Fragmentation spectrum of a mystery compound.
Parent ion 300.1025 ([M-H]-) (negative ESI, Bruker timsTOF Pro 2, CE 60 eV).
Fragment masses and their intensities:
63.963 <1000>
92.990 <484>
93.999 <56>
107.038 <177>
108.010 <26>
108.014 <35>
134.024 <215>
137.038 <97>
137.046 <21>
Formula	C12H19N3O4S
Smiles	COc1cccc(NC(=O)CN(C)S(=O)(=O)N(C)C)c1
